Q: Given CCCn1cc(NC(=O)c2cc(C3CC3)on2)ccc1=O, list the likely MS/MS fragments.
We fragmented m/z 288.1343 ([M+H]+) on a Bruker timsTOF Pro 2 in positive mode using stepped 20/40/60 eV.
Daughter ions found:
mz 91.0293 intens 9 C5H3N2+
mz 110.0477 intens 4 C5H6N2O+
mz 119.0242 intens 50 C6H3N2O+
mz 136.0395 intens 9 C7H6NO2+
mz 137.0349 intens 96 C6H5N2O2+
mz 179.0819 intens 25 C9H11N2O2+
mz 246.0878 intens 19 C12H12N3O3+
mz 288.1350 intens 100 C15H18N3O3+
Ion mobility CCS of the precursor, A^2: 173.7
